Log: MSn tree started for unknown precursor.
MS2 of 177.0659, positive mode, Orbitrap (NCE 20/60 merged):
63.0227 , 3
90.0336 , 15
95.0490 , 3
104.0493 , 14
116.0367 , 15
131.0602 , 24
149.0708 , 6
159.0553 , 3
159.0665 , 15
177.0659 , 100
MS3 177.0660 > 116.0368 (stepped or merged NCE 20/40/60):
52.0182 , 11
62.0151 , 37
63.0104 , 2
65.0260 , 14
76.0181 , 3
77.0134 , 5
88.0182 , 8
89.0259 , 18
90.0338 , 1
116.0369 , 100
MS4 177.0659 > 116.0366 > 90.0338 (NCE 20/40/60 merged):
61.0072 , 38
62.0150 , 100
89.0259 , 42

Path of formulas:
C9H9N2O2+ -(C2H5O2)-> C7H4N2+ -(CN)-> C6H4N+
Adduct	[M+H]+
Formula	C9H8N2O2
Smiles	Cn1cnc2c(C(=O)O)cccc21
